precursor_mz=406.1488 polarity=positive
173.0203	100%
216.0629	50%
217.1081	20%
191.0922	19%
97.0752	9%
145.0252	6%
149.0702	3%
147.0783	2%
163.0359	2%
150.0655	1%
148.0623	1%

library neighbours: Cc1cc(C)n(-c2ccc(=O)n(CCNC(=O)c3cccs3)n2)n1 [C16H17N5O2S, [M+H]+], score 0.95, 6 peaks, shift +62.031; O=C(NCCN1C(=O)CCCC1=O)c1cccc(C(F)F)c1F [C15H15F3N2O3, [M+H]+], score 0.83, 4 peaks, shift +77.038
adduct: [M+H]+
formula: C19H18F3N5O2
fragments: 217.1081 C11H13N4O+, 216.0629 C10H9F3NO+, 191.0922 C9H11N4O+
smiles: Cc1cc(C)n(-c2ccc(=O)n(CCNC(=O)c3cccc(C(F)(F)F)c3)n2)n1
instrument: Orbitrap ID-X
collision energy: NCE 60%
